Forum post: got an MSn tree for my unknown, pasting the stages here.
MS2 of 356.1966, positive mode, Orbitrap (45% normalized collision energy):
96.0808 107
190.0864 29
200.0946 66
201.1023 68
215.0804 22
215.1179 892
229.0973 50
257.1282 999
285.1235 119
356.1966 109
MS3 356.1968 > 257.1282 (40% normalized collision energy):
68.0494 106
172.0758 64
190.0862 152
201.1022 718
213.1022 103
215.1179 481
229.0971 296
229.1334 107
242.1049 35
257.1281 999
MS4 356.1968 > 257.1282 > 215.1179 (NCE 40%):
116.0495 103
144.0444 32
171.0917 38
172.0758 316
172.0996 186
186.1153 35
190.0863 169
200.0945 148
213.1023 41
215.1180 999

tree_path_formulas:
C20H26N3O3+ -(C5H9NO)-> C15H17N2O2+ -(C2H2O)-> C13H15N2O+
Ion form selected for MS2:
[M+H]+
Which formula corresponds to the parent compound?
C20H25N3O3
Deduced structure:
COc1ccc2c(C)cc(N3CCOC(C(=O)N4CCCC4)C3)nc2c1
